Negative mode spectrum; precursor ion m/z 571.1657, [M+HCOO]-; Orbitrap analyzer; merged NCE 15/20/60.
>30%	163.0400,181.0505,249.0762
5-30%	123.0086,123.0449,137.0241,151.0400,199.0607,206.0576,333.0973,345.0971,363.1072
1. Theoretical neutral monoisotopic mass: 526.1686
2. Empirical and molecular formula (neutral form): C24H30O13
3. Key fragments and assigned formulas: 249.0762 C13H13O5-, 199.0607 C9H11O5-, 181.0505 C9H9O4-, 163.0400 C9H7O3-, 123.0449 C7H7O2-
4. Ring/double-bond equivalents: 10
5. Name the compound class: Hydrolyzable tannins
6. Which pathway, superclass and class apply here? Terpenoids > Monoterpenoids
7. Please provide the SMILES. O1C(CO)C(O)C(O)C(O)C1OC1OC=CC2C(OC(=O)c3ccc(OC)c(OC)c3)C3OC3(CO)C12
8. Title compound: 6-O-Veratroylcatalpol
9. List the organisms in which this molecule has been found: Veronica persica, Veronica kellereri and others
